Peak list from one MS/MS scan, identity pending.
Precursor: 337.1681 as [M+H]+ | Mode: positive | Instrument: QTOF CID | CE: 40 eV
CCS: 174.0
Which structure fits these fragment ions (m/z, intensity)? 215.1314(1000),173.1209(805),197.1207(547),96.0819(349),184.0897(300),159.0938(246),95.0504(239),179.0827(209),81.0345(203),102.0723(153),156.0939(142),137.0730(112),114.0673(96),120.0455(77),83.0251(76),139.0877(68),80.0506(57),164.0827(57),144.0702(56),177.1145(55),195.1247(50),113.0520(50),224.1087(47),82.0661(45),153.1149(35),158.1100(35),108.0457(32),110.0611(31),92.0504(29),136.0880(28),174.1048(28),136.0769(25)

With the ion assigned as [M+H]+, the free molecule has mass 337.1681 - 1.0073 = 336.1608.
Mass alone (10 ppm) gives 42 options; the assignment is C16H21FN4O3, error +3.1 ppm, RDBE 8.
Peak-by-peak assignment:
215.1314 C9H16FN4O+, loss of C7H6O2
197.1207 C9H14FN4+, loss of C7H8O3
184.0897 C8H11FN3O+, loss of C8H11NO2
173.1209 C7H14FN4+, loss of C9H8O3
159.0938 C7H12FN2O+, loss of C9H10N2O2
102.0723 C5H9FN+, loss of C11H13N3O3
96.0819 C6H10N+, loss of C10H12FN3O3
Result: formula C16H21FN4O3, SMILES Cc1nnc(N2CC(F)CC2CN(C)C(=O)CCc2ccoc2)o1
